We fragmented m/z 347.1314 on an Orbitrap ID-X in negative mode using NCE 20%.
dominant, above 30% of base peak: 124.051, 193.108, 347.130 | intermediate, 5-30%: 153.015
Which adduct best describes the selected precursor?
[M-H]-
Monoisotopic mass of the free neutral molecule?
348.1398
Which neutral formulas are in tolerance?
C12H18F6N4O (+0.6 ppm), C17H18F2N4O2 (-3.2 ppm), C23H16N4 (+3.4 ppm), C15H17F5N4 (+3.8 ppm), C9H20ClF3N8O (-4.0 ppm); 38 CHNOPSFCl formulas within 5 ppm
Molecular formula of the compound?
C17H18F2N4O2
Fragmentation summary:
193.108 C9H13N4O-, 153.015 C8H3F2O-, 124.051 C5H6N3O-
Resolved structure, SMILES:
CC(=O)Nc1cnn(C2CCN(C(=O)Cc3ccc(F)cc3F)C2)c1
